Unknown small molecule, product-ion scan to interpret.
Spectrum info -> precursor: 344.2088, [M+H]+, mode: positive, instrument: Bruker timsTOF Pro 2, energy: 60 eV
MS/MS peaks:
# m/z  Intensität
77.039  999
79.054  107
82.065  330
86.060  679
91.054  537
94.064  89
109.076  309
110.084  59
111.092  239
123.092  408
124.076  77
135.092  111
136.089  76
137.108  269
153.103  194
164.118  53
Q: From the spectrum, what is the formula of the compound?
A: C18H25N5O2
Q: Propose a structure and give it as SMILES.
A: C#CCCC1(CCC(=O)N2CCOCC2c2c(C)nn(C)c2C)N=N1
